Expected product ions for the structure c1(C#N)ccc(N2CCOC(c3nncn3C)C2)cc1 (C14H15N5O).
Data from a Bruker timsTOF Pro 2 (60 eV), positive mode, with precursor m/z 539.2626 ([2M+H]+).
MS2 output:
```text
- 84.054 = 0.332 (C3H6N3+)
- 173.072 = 1.000 (C10H9N2O+)
- 188.092 = 0.298
- 270.134 = 0.495 (C14H16N5O+)
```
